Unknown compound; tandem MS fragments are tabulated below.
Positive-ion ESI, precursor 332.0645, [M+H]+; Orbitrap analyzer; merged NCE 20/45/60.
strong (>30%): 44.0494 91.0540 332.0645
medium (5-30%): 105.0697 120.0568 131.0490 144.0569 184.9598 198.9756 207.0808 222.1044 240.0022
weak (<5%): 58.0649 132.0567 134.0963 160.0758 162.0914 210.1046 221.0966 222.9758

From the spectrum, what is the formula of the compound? C17H18BrNO
Top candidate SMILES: c12cc(Br)c(O)cc1C(c1ccccc1)CN(C)CC2
